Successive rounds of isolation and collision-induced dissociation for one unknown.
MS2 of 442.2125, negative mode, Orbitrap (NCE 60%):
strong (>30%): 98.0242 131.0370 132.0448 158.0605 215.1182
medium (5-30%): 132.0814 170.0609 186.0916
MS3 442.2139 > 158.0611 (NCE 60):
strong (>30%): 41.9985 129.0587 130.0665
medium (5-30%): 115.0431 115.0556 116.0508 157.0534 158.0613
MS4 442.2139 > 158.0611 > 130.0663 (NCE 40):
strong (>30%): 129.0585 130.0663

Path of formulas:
C27H28N3O3- -(C17H20N2O2)-> C10H8NO- -(CO)-> C9H8N-
Adduct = [M-H]-
Formula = C27H29N3O3
Smiles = O=C1Nc2ccccc2C1C1CCN(C(=O)C2CC(=O)N(c3ccc4c(c3)CCC4)C2)CC1
